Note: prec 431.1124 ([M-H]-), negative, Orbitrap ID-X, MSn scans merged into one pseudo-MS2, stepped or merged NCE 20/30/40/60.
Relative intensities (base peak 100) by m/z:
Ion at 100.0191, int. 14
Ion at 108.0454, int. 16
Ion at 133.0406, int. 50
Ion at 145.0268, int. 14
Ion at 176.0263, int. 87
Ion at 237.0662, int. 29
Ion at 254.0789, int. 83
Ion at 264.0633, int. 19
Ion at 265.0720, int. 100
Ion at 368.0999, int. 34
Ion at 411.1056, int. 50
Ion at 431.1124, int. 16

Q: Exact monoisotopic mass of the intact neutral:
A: 432.1209
Q: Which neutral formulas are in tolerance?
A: C11H23ClF2N10S2 (-1.9 ppm), C21H16F4N4O2 (-2.9 ppm), C19H18F2N6O2S (+3.9 ppm), C10H22Cl2F4N8O2 (+4.1 ppm), C23H20ClF3N2O (-4.5 ppm); 129 CHNOPSFCl formulas within 5 ppm
Q: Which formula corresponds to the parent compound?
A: C21H16F4N4O2
Q: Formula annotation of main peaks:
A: 411.1056 C21H14F3N4O2-; 176.0263 C8H3FN3O-; 133.0406 C7H5N2O-
Q: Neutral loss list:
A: FH (hydrogen fluoride) to 411.1056
Q: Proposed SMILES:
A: CC1=C(C(=O)Nc2cc3cn[nH]c3cc2F)C(c2ccc(C(F)(F)F)cc2)CC(=O)N1
